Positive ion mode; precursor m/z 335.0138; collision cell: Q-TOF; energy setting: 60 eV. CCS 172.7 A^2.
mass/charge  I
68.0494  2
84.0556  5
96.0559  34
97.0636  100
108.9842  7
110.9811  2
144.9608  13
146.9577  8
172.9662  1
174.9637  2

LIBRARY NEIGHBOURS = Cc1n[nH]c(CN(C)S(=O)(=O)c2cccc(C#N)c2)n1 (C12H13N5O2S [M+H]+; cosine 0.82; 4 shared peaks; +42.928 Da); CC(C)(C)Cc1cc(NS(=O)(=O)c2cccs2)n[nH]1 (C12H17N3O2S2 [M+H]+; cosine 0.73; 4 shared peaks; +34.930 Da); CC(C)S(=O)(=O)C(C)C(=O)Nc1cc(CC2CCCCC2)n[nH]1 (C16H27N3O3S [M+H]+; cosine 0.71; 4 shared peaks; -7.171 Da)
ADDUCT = [M+H]+
FORMULA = C11H12Cl2N4O2S
GROUPS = sulfonamide, benzene ring, aryl chloride
SMILES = S(=O)(=O)(c1cc(Cl)ccc1Cl)N(C)Cc1nc(C)n[nH]1
